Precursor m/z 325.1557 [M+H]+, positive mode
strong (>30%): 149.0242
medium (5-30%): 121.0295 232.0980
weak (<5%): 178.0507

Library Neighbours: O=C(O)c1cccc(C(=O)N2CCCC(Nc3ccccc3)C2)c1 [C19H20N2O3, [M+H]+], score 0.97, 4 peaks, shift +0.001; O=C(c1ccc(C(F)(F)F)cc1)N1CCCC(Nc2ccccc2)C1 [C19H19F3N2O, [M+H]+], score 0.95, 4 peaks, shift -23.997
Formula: C19H20N2O3
Groups: carboxylic acid, amide, aniline nitrogen, benzene ring, piperidine
Smiles: O=C(O)c1ccc(C(=O)N2CCCC(Nc3ccccc3)C2)cc1
Instrument: Bruker timsTOF Pro 2
Collision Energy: 40 eV
Ccs: 180.7
